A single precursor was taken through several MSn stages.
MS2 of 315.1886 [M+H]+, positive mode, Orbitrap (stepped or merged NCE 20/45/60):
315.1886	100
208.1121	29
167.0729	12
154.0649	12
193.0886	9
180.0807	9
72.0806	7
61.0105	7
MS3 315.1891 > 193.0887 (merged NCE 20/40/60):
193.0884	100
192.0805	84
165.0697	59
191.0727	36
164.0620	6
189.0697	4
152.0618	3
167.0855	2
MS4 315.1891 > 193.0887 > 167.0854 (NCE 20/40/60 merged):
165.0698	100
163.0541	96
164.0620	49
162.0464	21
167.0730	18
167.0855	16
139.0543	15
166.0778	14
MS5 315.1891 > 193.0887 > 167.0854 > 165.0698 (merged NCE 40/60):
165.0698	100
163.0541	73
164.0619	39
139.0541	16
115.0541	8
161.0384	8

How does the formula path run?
C19H27N2S+ -(C5H16NS)-> C14H11N+ -(CN)-> C13H11+ -(H2)-> C13H9+
{"formula": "C19H26N2S", "smiles": "CCCN1CC(CSC)CC2c3cccc4[nH]cc(c34)CC21", "name": "pergolide"}
